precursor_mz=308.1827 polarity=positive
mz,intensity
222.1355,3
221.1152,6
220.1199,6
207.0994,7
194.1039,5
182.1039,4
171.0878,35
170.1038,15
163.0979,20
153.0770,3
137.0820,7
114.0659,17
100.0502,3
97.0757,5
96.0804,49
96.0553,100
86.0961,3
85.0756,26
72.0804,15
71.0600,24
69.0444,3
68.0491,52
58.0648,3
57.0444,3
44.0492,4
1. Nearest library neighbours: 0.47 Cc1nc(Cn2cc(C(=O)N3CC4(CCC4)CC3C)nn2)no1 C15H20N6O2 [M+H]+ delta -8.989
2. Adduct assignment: [M+H]+
3. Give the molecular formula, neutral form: C13H21N7O2
4. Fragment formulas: 170.1038 C6H12N5O+, 96.0804 C6H10N+, 96.0553 C4H6N3+, 72.0804 C4H10N+, 68.0491 C4H6N+
5. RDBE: 7
6. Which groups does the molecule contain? amide; methoxy; nitrile
7. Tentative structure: CCN(CC)C(=O)CN(C#N)c1nc(OC)nc(N(C)C)n1
8. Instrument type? Orbitrap ID-X
9. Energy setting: NCE 60%
